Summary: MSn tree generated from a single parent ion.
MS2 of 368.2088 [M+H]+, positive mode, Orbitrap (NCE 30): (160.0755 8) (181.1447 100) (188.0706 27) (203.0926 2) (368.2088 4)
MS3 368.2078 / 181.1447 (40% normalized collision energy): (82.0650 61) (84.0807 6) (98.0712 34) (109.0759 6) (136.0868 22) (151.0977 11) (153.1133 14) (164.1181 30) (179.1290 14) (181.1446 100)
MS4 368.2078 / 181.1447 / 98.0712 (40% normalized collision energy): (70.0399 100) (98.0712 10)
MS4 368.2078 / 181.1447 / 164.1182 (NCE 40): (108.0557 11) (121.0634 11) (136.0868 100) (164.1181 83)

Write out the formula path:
C20H26N5O2+, minus C11H9NO2 gives C9H17N4+, minus C5H9N gives C4H8N3+
C20H26N5O2+, minus C11H9NO2 gives C9H17N4+, minus H3N gives C9H14N3+
Formula	C20H25N5O2
Smiles	CCn1cnnc1C1CCN(C(=O)Cc2c[nH]c3ccc(OC)cc23)CC1
Name	1-[4-(4-ethyl-4H-1,2,4-triazol-3-yl)piperidin-1-yl]-2-(5-methoxy-1H-indol-3-yl)ethan-1-one
